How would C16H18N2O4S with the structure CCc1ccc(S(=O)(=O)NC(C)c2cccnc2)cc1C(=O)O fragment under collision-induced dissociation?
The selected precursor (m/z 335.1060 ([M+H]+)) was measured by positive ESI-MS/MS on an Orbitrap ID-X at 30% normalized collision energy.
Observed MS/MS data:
**LOW (below 5%)** 107.0603 [C6H7N2+] / 133.0647 [C9H9O+] / 149.0595 [C9H9O2+] / 179.0160 [C9H7O2S+] / 197.0265 [C9H9O3S+] / 212.0375 [C9H10NO3S+]
**MID (5-30%)** 106.0649 [C7H8N+] / 121.0759 [C7H9N2+] / 335.1054 [C16H19N2O4S+]
**HIGH (above 30% of base peak)** 317.0950 [C16H17N2O3S+]
